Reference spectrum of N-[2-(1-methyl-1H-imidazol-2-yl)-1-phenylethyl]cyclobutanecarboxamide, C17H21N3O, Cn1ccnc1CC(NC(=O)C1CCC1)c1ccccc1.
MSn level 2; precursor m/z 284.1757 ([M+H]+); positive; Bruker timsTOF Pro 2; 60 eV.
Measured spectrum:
INTENSE (30-100%): [97.077 [C5H9N2+], 106.066 [C7H8N+], 115.055, 169.077 [C11H9N2+], 183.093 [C12H11N2+], 185.108 [C12H13N2+]]
MODERATE (5-30%): [79.055 [C6H7+], 103.055 [C8H7+]]
Collision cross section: 172.2
